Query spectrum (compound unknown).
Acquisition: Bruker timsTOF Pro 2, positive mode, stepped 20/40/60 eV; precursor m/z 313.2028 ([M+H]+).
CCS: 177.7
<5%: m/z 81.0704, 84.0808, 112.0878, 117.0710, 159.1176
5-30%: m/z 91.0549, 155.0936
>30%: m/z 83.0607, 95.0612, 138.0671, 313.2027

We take [M+H]+, so the intact neutral weighs 313.2028 - 1.0073 = 312.1955 Da.
Within 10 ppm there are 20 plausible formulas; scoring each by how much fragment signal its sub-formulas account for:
C18H24N4O +1.6 ppm, 100%
C15H25FN4O2 -2.0 ppm, 100%
C15H28N4OS -9.2 ppm, 100%
Tie-break: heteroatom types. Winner C18H24N4O (+1.6 ppm, RDBE 9); runner-up C15H25FN4O2 needs more element kinds.
Which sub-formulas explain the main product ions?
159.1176 C12H15+, loss of C6H10N4O
155.0936 C6H11N4O+, loss of C12H14
138.0671 C6H8N3O+, loss of C12H17N
95.0612 C5H7N2+, loss of C13H18N2O
91.0549 C7H7+, loss of C11H18N4O; benzyl/tropylium
83.0607 C4H7N2+, loss of C14H18N2O
Taken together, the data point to C(NC(=O)NC1(Cc2ccccc2)CCCC1)c1ccnn1C (C18H24N4O).
